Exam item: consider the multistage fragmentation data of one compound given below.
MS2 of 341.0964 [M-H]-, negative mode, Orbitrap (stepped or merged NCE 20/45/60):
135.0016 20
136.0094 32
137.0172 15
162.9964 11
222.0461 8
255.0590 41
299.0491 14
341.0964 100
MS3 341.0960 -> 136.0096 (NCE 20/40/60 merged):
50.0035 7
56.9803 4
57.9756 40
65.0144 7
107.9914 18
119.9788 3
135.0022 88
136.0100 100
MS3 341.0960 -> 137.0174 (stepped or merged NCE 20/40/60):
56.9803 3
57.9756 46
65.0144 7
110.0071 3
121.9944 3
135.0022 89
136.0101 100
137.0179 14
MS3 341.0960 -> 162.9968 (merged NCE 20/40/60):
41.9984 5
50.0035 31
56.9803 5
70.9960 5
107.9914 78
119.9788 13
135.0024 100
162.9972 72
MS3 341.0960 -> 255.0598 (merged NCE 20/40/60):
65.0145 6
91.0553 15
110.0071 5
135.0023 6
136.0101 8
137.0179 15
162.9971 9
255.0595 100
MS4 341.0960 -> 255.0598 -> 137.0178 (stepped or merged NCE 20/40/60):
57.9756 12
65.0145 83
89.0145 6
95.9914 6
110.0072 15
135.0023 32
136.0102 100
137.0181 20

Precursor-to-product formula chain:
C18H17N2O3S- -(C12H13O3)-> C6H4N2S-
C18H17N2O3S- -(C12H12O3)-> C6H5N2S-
C18H17N2O3S- -(C11H14O2)-> C7H3N2OS-
C18H17N2O3S- -(C4H6O2)-> C14H11N2OS- -(C8H6O)-> C6H5N2S-
Anyone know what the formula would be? C18H18N2O3S. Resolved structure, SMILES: Cc1c(C(=O)OC(C)C)sc(NC(=O)Cc2ccccc2)c1C#N.
